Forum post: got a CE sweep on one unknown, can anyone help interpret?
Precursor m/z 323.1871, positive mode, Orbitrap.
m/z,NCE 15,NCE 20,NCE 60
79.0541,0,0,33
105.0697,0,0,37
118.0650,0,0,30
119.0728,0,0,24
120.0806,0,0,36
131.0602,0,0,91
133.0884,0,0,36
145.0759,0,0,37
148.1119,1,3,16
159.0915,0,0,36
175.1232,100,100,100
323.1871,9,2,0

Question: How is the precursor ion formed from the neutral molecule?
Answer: [M+H]+
Question: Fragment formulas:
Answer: 175.1232 C11H15N2+, 159.0915 C10H11N2+, 148.1119 C10H14N+, 145.0759 C9H9N2+, 133.0884 C9H11N+, 131.0602 C8H7N2+, 120.0806 C8H10N+, 119.0728 C8H9N+
Question: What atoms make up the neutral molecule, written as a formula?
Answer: C19H22N4O
Question: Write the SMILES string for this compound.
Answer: CCN(CC)c1ccc(C=Nn2c(C)cc(C)c(C#N)c2=O)cc1
